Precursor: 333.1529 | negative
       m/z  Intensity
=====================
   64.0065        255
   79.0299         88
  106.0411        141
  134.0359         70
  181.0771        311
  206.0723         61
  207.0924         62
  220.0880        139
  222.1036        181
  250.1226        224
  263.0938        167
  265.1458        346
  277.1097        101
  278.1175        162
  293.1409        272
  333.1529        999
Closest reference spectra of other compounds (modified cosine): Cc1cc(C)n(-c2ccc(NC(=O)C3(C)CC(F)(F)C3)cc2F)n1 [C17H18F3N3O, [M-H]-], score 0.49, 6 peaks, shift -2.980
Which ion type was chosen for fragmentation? [M-H]-
Monoisotopic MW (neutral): 334.1605
Give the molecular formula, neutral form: C17H20F2N4O
Precursor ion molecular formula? C17H19F2N4O-
Which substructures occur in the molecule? urea; benzene ring; pyrazole
Which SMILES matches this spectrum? Cn1ncc(NC(=O)N2CC(C)(C)C2c2ccccc2)c1C(F)F
Instrument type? Orbitrap ID-X, MSn scans merged into one pseudo-MS2
Energy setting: NCE 20/30/40/60 merged
